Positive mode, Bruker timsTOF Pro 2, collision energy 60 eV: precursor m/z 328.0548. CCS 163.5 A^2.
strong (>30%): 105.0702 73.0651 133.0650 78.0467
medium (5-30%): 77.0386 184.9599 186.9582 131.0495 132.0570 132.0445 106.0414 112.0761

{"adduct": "[M+H]+", "formula": "C14H18BrNO3", "fragments": "133.0650 C9H9O+, 105.0702 C8H9+, 73.0651 C4H9O+", "groups": "amide; methoxy; benzene ring; aryl bromide", "smiles": "C(C)C(OC)C(=O)N1CCOc2ccc(Br)cc2C1"}
